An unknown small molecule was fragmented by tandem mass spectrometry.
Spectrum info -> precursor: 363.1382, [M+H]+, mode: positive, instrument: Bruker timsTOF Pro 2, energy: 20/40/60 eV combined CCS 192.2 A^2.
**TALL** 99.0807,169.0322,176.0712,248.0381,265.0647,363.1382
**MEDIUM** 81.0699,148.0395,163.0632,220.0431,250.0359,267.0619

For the [M+H]+ case the neutral comes to 363.1382 - 1.0073 = 362.1309 Da.
How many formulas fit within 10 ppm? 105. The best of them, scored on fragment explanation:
C11H22N8O2S2 +0.6 ppm, 91%
C16H16F2N6O2 +1.8 ppm, 97%
C9H24FN6O4PS +2.2 ppm, 77%
C18H22N2O4S +2.5 ppm, 97%
Fragment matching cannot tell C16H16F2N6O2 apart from C18H22N2O4S; the correct formula is C18H22N2O4S (+2.5 ppm, RDBE 9).
My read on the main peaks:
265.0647 C12H13N2O3S+, loss of C6H10O
248.0381 C12H10NO3S+, loss of C6H13NO
220.0431 C11H10NO2S+, loss of C7H13NO2
99.0807 C6H11O+, loss of C12H12N2O3S
81.0699 C6H9+, loss of C12H14N2O4S
Substructures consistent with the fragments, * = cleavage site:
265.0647 *NC(=O)c1csc(-c2ccc(OC)c(OC)c2)n1
248.0381 *C(=O)c1csc(-c2ccc(OC)c(OC)c2)n1
220.0431 *c1csc(-c2ccc(OC)c(OC)c2)n1
99.0807 *CC1(C)CCCO1
Structure: COc1ccc(-c2nc(C(=O)NCC3(C)CCCO3)cs2)cc1OC (C18H22N2O4S).
